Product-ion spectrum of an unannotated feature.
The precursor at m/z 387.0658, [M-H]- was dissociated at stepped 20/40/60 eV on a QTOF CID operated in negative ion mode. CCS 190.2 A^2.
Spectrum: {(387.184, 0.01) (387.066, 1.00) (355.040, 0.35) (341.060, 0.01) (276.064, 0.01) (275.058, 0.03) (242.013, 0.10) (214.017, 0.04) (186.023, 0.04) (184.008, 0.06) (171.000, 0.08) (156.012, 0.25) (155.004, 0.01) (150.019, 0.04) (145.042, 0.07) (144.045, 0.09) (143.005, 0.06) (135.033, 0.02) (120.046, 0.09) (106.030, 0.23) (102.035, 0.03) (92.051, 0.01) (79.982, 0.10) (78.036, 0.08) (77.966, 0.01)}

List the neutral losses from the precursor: CH4O (methanol) to 355.040
Assigned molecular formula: C18H16N2O6S
Notes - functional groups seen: ester, methoxy, sulfonamide, benzene ring
Report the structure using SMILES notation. c1(S(N)(=O)=O)ccc(OC)c(C(=O)OCc2ncc(-c3ccccc3)o2)c1
